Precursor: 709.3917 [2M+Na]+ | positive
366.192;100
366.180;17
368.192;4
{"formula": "C18H25N5O2", "instrument": "Bruker timsTOF Pro 2", "collision_energy": "20 eV", "ccs": "255.5"}
